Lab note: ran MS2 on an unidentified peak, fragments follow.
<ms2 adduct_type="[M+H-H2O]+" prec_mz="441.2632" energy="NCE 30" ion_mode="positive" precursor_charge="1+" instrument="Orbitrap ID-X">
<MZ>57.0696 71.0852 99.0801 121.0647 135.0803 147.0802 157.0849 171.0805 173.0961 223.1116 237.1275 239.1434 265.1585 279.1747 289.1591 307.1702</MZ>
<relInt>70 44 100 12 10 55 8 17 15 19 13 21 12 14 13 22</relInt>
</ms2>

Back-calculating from [M+H-H2O]+, 441.2632 + 17.0033 yields a neutral mass of 458.2665 Da.
How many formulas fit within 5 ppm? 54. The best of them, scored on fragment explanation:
C27H38O6 -0.8 ppm, 95%
C28H39FO2S +2.2 ppm, 93%
C20H38N6O4S -2.3 ppm, 82%
C18H32F2N10O2 -2.8 ppm, 86%
Annotation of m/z 307.1702 as C21H23O2+ requires C27H38O6; C28H39FO2S cannot supply it.
Top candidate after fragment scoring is C27H38O6 at -0.8 ppm with RDBE 9.
The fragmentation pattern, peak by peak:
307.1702 C21H23O2+, loss of C6H14O3
239.1434 C17H19O+, loss of C10H18O4
223.1116 C16H15O+, loss of C11H22O4
173.0961 C12H13O+, loss of C15H24O4
171.0805 C12H11O+, loss of C15H26O4
147.0802 C10H11O+, loss of C17H26O4
99.0801 C6H11O+, loss of C21H26O4
71.0852 C5H11+, loss of C22H26O5
57.0696 C4H9+, loss of C23H28O5; butyl cation
Possible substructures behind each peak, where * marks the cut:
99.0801 *C(=O)CC(C)(C)C
71.0852 *CC(C)(C)C
57.0696 *C(C)(C)C
Conclusion: prednisolone tebutate, C27H38O6, C1=CC(=O)C=C2CCC3C(C(O)CC4(C)C3CCC4(O)C(=O)COC(=O)CC(C)(C)C)C12C.
